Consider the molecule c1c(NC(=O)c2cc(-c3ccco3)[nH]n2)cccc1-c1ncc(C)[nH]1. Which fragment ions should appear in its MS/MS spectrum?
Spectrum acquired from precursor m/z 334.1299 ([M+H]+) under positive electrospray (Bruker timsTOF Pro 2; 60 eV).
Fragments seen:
strong (>30%): 77.039 105.034 106.029 119.061 161.035 174.103 200.082
medium (5-30%): 78.034
CCS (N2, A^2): 188.0
